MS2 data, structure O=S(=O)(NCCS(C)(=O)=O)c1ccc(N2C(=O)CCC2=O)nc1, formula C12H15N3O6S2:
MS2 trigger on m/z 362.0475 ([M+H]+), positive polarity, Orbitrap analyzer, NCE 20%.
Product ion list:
big peaks [above 30% of base peak]: 362.047 [C12H16N3O6S2+]
mid-size peaks [5-30%]: 193.060 334.052 [C11H16N3O5S2+]
